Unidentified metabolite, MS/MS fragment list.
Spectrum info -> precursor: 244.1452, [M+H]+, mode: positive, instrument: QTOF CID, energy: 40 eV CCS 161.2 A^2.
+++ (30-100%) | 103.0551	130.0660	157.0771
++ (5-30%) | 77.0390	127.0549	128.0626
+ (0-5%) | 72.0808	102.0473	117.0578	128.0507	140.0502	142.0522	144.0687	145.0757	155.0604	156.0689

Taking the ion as [M+H]+, the neutral mass is 244.1452 - 1.0073 = 243.1379 Da.
8 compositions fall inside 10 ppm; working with C14H17N3O (+3.1 ppm; RDBE 8).
Identify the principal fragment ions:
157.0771 C10H9N2+, loss of C4H9NO
156.0689 C10H8N2+, loss of C4H10NO
77.0390 C6H5+, loss of C8H13N3O; phenyl
Interpreted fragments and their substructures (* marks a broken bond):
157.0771 *Cn1cc(-c2ccccc2)cn1
156.0689 *Cn1cc(-c2ccccc2)cn1
77.0390 *c1ccccc1
Solution: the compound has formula C14H17N3O and SMILES CCCNC(=O)Cn1cc(-c2ccccc2)cn1.
Remember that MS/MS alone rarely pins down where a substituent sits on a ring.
